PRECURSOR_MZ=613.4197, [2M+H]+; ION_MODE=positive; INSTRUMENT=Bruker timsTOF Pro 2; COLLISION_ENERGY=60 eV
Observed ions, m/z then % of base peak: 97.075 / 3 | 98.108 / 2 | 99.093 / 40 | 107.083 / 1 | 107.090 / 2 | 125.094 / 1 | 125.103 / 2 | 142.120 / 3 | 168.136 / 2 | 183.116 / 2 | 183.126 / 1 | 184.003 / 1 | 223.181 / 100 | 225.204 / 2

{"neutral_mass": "306.2056", "precursor_ion": "C32H53N8O4+", "fragments": "223.181 C13H23N2O+, 99.093 C5H11N2+, 97.075 C5H9N2+", "formula": "C16H26N4O2", "rdbe": "6", "groups": "amide, tertiary amine, piperazine", "smiles": "Cc1nnc(CN2CCN(C(=O)CCC3CCCC3)CC2)o1"}
